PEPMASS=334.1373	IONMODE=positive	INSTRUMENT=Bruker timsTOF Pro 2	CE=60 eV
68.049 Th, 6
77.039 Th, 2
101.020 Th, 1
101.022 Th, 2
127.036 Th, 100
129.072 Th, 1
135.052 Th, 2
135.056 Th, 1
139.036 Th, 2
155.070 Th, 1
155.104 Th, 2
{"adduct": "[M+H]+", "formula": "C17H17F2N3O2", "rdbe": "10", "groups": "amide; benzene ring; pyrimidine; aryl fluoride", "smiles": "CC(C)(NC(=O)c1cc(=O)[nH]c(C2CC2)n1)c1ccc(F)c(F)c1", "name": "2-cyclopropyl-N-[2-(3,4-difluorophenyl)propan-2-yl]-6-oxo-1,6-dihydropyrimidine-4-carboxamide"}
